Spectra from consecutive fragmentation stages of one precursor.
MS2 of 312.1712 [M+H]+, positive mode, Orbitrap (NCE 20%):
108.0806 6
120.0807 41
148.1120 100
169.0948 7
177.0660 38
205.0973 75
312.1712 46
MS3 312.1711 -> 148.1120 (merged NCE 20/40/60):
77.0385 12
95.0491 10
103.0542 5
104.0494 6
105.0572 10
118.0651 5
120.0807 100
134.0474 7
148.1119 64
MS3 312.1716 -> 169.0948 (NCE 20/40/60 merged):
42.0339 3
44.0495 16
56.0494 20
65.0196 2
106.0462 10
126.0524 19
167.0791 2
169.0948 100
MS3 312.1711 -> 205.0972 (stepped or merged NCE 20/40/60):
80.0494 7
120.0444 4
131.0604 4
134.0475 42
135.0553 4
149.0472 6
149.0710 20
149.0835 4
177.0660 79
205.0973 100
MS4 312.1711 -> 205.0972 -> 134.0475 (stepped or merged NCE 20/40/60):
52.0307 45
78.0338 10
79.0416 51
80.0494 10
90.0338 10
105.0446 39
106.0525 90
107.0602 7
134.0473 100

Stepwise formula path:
C18H22N3O2+ -(C8H8N2O2)-> C10H14N+
C18H22N3O2+ -(C7H9N)-> C11H13N2O2+ -(C4H7O)-> C7H6N2O+
formula	C18H21N3O2
smiles	CN(CCCNc1cccc2c1NC(=O)CO2)c1ccccc1
